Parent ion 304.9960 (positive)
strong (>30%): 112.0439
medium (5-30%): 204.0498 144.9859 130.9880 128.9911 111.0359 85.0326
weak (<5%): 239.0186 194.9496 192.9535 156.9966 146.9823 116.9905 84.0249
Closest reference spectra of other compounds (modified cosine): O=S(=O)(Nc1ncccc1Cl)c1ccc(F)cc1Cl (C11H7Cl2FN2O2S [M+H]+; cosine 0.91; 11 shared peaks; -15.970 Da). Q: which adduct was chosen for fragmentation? [M+H]+. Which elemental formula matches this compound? C11H7ClF2N2O2S. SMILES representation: O=S(=O)(Nc1ncccc1F)c1ccc(F)cc1Cl. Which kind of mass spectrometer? Bruker timsTOF Pro 2. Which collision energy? 40 eV. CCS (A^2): 154.9.
